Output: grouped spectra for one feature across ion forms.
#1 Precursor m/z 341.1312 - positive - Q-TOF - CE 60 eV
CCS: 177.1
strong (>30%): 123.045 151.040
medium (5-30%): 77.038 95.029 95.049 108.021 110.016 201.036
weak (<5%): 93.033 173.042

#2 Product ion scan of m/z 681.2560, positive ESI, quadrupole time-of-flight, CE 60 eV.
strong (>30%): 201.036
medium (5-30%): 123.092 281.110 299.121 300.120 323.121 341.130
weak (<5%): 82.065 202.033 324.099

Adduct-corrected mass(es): 340.1239 from 341.1312 as [M+H]+, 340.1244 from 681.2560 as [2M+H]+.
1. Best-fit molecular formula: C16H18F2N2O4
2. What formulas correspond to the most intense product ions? from the [2M+H]+ precursor, 323.121 C16H17F2N2O3+; 299.121 C14H17F2N2O3+; 201.036 C9H7F2O3+; 123.092 C7H11N2+; 82.065 C5H8N+
3. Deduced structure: COc1cc(C(=O)N2C3CCC2CC(=O)NC3)ccc1OC(F)F
